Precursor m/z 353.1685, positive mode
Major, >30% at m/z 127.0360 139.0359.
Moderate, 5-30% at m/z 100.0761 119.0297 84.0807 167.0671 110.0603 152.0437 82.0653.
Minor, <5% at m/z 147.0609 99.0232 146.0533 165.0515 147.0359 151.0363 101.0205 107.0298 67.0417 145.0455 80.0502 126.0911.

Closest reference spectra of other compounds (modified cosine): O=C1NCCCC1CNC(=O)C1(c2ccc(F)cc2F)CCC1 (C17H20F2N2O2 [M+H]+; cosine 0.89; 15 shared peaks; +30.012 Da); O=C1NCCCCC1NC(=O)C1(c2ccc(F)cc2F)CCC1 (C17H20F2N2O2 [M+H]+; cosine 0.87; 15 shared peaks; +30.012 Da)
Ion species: [M+H]+
Formulas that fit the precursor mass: C18H22F2N2O3 (+3.9 ppm), C15H27Cl2FN4 (+4.4 ppm), C13H25FN4O4S (+9.0 ppm); 57 CHNOPSFCl formulas within 10 ppm
Determine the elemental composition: C18H22F2N2O3
Annotated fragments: 139.0359 C8H5F2+, 127.0360 C7H5F2+, 100.0761 C5H10NO+
Notable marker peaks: 84.0807 = tetrahydropyridinium (piperidine type)
Translate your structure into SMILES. CC(=O)N1CCCC(O)(C(=O)NCC2(c3ccc(F)cc3F)CC2)C1
MS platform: Bruker timsTOF Pro 2
CE: 60 eV
CCS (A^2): 177.4
